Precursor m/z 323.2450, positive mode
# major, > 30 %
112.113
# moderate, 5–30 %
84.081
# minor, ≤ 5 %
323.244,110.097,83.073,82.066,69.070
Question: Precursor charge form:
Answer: [M+H]+
Question: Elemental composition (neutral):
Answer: C17H30N4O2
Question: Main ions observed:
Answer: 112.113 C7H14N+; 84.081 C5H10N+; 83.073 C5H9N+
Question: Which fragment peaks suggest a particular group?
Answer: 84.081 = tetrahydropyridinium (piperidine type)
Question: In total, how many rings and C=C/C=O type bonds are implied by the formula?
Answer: 5
Question: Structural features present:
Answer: amide, tertiary amine, piperidine
Question: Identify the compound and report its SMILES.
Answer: CC1CN(C)CCC1N(C)C(=O)CCc1nc(C(C)(C)C)no1
Question: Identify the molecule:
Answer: 3-(3-tert-butyl-1,2,4-oxadiazol-5-yl)-N-(1,3-dimethylpiperidin-4-yl)-N-methylpropanamide
Question: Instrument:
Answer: Bruker timsTOF Pro 2
Question: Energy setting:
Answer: 40 eV
Question: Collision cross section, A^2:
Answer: 178.1
